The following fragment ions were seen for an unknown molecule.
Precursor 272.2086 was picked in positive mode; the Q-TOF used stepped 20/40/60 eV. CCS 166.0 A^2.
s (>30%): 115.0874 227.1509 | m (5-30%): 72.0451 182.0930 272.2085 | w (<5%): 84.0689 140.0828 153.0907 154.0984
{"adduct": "[M+H]+", "precursor_ion": "C12H26N5O2+", "formula": "C12H25N5O2", "smiles": "CN(C)C(=O)NCCN1CCN(C(=O)N(C)C)CC1", "name": "4-{2-[(dimethylcarbamoyl)amino]ethyl}-N,N-dimethylpiperazine-1-carboxamide"}
